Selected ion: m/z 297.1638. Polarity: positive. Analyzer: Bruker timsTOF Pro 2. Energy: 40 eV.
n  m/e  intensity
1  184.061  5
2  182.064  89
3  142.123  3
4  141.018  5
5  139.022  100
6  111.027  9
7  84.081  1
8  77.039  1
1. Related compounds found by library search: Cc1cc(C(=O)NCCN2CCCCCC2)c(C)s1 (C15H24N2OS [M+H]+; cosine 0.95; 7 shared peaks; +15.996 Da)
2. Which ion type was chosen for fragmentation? [M+H]+
3. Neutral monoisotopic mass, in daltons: 296.1558
4. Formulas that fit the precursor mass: C13H18F2N6 (+1.4 ppm), C15H24N2O2S (+2.3 ppm), C12H23ClF2N4 (-4.8 ppm), C11H24N2O7 (-6.2 ppm); 23 CHNOPSFCl formulas within 10 ppm
5. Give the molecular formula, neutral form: C15H24N2O2S
6. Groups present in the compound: amide; methoxy; tertiary amine; piperidine; thiophene
7. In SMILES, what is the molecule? COC1CCN(CCNC(=O)c2cc(C)sc2C)CC1
